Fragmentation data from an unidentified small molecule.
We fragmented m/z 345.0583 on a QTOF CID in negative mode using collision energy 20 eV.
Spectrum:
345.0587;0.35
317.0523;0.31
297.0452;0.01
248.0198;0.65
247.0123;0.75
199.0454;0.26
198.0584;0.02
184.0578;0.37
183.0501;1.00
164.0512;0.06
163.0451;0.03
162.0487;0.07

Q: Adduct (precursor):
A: [M-H]-
Q: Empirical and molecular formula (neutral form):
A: C11H12F2N6O3S
Q: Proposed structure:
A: Cn1nnc(NS(=O)(=O)c2ccc(NC(=O)C(C)(F)F)cc2)n1
